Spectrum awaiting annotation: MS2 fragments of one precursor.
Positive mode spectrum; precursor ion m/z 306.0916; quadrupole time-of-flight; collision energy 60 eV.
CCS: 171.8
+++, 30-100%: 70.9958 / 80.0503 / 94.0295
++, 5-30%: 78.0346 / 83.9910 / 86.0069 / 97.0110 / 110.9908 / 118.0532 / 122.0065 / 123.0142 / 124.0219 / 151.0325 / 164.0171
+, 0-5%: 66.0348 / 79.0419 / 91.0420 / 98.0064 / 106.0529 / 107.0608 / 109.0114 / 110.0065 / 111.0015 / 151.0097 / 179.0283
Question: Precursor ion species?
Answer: [M+H]+
Question: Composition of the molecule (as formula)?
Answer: C14H15N3O3S
Question: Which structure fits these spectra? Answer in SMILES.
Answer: CC(C)(C)c1nn(Cc2csc(-c3ccoc3)n2)c(=O)o1
